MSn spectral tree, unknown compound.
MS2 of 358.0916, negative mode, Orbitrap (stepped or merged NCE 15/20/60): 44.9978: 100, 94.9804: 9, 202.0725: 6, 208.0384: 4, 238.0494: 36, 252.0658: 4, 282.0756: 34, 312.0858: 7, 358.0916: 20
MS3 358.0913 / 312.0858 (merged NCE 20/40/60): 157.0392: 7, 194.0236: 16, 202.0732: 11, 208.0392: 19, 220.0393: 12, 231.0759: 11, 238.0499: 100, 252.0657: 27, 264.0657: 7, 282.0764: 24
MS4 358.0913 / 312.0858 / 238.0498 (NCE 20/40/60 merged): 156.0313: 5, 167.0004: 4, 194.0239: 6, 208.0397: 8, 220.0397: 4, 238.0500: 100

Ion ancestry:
C13H17ClN5O5-, minus CH2O2 gives C12H15ClN5O3-, minus C3H6O2 gives C9H9ClN5O-
Adduct	[M+HCOO]-
Formula	C12H16ClN5O3
Smiles	OCC(O)Cn1cnc(Cl)c2nc(N3CCOCC3)nc1-2
